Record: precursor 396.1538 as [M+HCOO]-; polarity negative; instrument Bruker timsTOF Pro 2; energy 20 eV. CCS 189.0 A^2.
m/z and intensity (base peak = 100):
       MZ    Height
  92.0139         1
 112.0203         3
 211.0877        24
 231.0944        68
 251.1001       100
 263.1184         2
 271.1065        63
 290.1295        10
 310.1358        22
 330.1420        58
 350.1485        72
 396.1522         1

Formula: C18H20F3N3O
Fragments: 350.1485 C18H19F3N3O-; 251.1001 C13H13F2N2O-; 231.0944 C13H12FN2O-
Groups: amide, tertiary amine, benzene ring, pyrrolidine, trifluoromethyl
Smiles: O=C(NCc1ccc[nH]1)C1CN(Cc2ccccc2)CC1C(F)(F)F
